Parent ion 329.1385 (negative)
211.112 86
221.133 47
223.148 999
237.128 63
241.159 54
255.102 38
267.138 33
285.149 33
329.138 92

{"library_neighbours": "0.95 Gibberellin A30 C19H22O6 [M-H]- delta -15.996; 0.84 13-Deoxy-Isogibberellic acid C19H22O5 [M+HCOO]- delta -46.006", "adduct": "[M-H]-", "candidate_formulas": "C12H19FN6O4 (+1.8 ppm), C19H22O5 (-2.9 ppm), C11H24ClFN4O4 (-3.7 ppm), C12H22N6O3S (-4.9 ppm); 24 CHNOPSFCl formulas within 5 ppm", "formula": "C19H22O5", "fragments": "285.149 C18H21O3-, 267.138 C18H19O2-, 255.102 C16H15O3-, 241.159 C17H21O-, 237.128 C17H17O-, 223.148 C17H19-, 221.133 C17H17-, 211.112 C15H15O-", "class": "Lipids and lipid-like molecules > Prenol lipids > Diterpenoids", "np_class": "Terpenoids > Diterpenoids", "smiles": "C=C1CC23CC1CCC2C12C=CC(O)C(C)(C(=O)O1)C2C3C(=O)O", "name": "Gibberellin A7", "reported_from": "Fusarium fujikuroi, Pseudotsuga menziesii", "instrument": "Orbitrap ID-X", "collision_energy": "NCE 30%"}
